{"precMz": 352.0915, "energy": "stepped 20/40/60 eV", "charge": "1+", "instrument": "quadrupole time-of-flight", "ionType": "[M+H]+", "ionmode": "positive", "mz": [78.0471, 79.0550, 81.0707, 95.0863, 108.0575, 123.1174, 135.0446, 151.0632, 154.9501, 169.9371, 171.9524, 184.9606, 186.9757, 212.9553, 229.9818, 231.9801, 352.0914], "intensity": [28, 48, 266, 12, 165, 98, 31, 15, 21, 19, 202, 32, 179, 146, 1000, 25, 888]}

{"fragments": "229.9818 C8H9BrNO2+, 186.9757 C7H8BrO+, 171.9524 C6H5BrO+, 108.0575 C7H8O+, 81.0707 C6H9+", "formula": "C17H22BrNO2", "rdbe": "7", "smiles": "COc1ccc(Br)c(C(=O)NC(C)C2CC3CCC2C3)c1"}
